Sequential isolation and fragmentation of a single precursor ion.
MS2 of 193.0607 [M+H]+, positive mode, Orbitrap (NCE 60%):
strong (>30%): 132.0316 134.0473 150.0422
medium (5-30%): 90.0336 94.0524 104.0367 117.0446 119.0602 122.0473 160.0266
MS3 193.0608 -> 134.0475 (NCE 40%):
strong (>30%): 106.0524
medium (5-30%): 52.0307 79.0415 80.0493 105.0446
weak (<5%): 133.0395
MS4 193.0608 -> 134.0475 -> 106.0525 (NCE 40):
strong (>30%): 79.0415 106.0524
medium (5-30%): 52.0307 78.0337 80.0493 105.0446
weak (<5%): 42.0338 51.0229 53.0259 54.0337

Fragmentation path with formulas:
C9H9N2O3+ -(C2H3O2)-> C7H6N2O+ -(CO)-> C6H6N2+
{"formula": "C9H8N2O3", "smiles": "COc1ccn2ccnc2c1C(=O)O", "name": "7-METHOXYIMIDAZO[1,2-A]PYRIDINE-8-CARBOXYLIC ACID"}
